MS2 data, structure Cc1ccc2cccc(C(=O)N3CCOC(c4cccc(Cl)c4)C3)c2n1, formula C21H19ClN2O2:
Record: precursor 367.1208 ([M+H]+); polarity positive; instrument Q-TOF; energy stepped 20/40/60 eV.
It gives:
peaks:
  - m_z: 170.061
    I: 100
    label: "C11H8NO+"
  - m_z: 367.122
    I: 31
    label: "C21H20ClN2O2+"
  - m_z: 142.066
    I: 27
    label: "C10H8N+"
  - m_z: 115.055
    I: 24
    label: "C9H7+"
CCS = 178.7
